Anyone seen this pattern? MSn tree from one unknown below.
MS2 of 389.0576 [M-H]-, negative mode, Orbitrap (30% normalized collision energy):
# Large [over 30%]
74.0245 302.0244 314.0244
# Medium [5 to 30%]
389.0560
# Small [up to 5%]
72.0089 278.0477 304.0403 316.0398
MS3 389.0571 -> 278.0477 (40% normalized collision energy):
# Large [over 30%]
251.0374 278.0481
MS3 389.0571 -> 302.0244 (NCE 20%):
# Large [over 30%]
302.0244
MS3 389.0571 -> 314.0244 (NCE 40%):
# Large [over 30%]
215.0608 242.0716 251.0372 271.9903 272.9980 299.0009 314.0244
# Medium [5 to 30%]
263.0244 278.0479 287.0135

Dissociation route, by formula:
C18H15Cl2N4O2- -(C3H5NO2)-> C15H10Cl2N3-
C18H15Cl2N4O2- -(C2H5NO2)-> C16H10Cl2N3-
- What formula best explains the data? C18H16Cl2N4O2
- Which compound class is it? Organoheterocyclic compounds > Indoles and derivatives > Indoles
- Structure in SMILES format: Nc1ccc(-c2cc(Cl)c(Cl)c3[nH]c4c(c23)CN(C(=O)CO)CC4)cn1
